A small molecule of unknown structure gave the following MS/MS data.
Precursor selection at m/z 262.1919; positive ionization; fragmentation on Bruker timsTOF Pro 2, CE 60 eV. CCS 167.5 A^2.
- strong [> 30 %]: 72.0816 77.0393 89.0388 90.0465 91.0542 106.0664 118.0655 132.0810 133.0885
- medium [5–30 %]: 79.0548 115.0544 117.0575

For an [M+H]+ ion, the uncharged species has mass 262.1919 - 1.0073 = 261.1846 Da.
5 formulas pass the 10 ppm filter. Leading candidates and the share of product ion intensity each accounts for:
C15H23N3O +2.0 ppm, 100%
C12H24FN3O2 -2.4 ppm, 22%
C13H28NO2P -4.4 ppm, 14%
C14H28ClNO -5.0 ppm, 7%
C8H20FN9 +7.9 ppm, 58%
The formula C15H23N3O best accounts for the observed fragments, at +2.0 ppm and RDBE 6.
Explaining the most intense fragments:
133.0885 C9H11N+, loss of C6H13N2O
132.0810 C9H10N+, loss of C6H14N2O
106.0664 C7H8N+, loss of C8H16N2O
91.0542 C7H7+, loss of C8H17N3O; benzyl/tropylium
90.0465 C7H6+, loss of C8H18N3O
Suggested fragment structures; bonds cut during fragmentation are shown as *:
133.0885 *c1cccc(NC(C)C)c1
132.0810 *c1cccc(NC(C)C)c1
91.0542 *Cc1cccc(*)c1
90.0465 *Cc1cccc(*)c1
Compound: CC(C)Nc1cccc(CNC(=O)N(C)C2CC2)c1; Formula: C15H23N3O
